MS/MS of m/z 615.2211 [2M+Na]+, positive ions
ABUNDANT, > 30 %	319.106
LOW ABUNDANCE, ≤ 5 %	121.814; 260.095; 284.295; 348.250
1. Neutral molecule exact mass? 296.1161
2. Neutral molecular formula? C17H16N2O3
3. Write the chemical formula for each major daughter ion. 319.106 C17H16N2NaO3+
4. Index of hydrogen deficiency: 11
5. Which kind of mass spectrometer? Bruker timsTOF Pro 2
6. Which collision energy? stepped 20/40/60 eV
7. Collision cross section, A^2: 235.6
